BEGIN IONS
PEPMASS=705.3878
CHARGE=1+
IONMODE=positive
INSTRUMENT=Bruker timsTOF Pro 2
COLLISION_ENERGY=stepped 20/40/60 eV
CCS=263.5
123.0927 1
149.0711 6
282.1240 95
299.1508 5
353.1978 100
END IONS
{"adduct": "[2M+H]+", "formula": "C20H24N4O2", "smiles": "Cc1ccc(C(=O)NCC2CC2)cc1NC(=O)c1cnn2c1CCCC2"}
